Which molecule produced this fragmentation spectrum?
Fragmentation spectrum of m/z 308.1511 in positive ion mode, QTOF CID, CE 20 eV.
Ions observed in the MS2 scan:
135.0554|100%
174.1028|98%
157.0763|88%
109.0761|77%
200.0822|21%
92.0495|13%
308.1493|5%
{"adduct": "[M+H]+", "formula": "C17H17N5O", "smiles": "O=C(NCc1ccccn1)NCc1ccccc1-n1cccn1", "name": "1-{[2-(1H-pyrazol-1-yl)phenyl]methyl}-3-[(pyridin-2-yl)methyl]urea"}
